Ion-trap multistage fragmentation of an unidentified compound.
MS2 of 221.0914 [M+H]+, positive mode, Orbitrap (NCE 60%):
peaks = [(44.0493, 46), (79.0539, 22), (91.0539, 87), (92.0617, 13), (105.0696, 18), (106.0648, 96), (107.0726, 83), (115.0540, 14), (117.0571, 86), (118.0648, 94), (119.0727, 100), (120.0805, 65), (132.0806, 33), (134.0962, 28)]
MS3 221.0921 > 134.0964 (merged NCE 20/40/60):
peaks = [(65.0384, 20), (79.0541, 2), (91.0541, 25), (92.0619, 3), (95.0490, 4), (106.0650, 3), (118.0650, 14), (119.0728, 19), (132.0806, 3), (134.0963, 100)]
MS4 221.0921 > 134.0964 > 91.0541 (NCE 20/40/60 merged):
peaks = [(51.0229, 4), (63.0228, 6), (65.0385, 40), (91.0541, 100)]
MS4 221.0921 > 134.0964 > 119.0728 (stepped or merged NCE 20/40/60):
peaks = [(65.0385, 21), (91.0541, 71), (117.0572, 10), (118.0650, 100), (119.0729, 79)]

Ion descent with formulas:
C11H13N2O3+ -(C2HNO3)-> C9H12N+ -(C2H5N)-> C7H7+
C11H13N2O3+ -(C2HNO3)-> C9H12N+ -(CH3)-> C8H9N+
So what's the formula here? C11H12N2O3
Structural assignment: C1CNC(=O)N1c1ccc(C(=O)O)cc1C
Record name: 3-methyl-4-(2-oxoimidazolidin-1-yl)benzoic acid
